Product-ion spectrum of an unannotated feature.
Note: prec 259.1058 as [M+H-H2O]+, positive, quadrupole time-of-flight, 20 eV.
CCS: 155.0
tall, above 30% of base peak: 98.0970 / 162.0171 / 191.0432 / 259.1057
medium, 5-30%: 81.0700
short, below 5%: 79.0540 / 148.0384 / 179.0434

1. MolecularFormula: C12H15F3N2O2
2. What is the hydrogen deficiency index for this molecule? 5
3. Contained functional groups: amide, alcohol, trifluoromethyl
4. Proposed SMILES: O=C(NCC1CCCC1O)c1ccc(C(F)(F)F)[nH]1
5. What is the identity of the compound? N-{[(1R,2S)-2-hydroxycyclopentyl]methyl}-5-(trifluoromethyl)-1H-pyrrole-2-carboxamide
